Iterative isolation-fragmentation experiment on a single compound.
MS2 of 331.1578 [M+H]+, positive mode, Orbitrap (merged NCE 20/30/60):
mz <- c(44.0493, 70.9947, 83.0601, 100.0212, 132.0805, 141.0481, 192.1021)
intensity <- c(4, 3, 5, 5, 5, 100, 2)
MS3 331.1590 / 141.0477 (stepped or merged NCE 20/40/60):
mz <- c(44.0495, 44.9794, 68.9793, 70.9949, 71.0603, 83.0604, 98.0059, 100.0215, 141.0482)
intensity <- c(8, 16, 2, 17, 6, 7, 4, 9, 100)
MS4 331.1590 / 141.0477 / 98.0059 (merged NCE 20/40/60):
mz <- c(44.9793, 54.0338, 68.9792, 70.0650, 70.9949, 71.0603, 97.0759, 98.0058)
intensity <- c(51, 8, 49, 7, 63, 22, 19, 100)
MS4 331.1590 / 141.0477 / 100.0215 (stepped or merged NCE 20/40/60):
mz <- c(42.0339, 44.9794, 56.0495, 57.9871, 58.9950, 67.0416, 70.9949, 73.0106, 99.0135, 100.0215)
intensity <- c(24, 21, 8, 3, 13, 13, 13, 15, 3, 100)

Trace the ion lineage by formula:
C17H23N4OS+, minus C11H14N2O gives C6H9N2S+, minus C2H5N gives C4H4NS+
C17H23N4OS+, minus C11H14N2O gives C6H9N2S+, minus C2H3N gives C4H6NS+
What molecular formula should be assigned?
C17H22N4OS
Best-matching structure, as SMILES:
CN(C)c1ncc(CN2Cc3ccccc3CC2C(=O)NC)s1
